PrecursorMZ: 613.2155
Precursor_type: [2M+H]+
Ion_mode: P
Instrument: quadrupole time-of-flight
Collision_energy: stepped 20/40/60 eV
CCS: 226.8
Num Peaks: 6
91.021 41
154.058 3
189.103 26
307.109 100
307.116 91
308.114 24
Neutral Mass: 306.1038
Formula: C15H18N2O3S
Fragments: 189.103 C11H13N2O+; 91.021 C3H7OS+
Groups: amide, nitrile, benzene ring
Name: 4-[2-(2,6-dimethyl-1-oxo-1lambda4-thiomorpholin-4-yl)-2-oxoethoxy]benzonitrile
Smiles: CC1CN(C(=O)COc2ccc(C#N)cc2)CC(C)S1=O
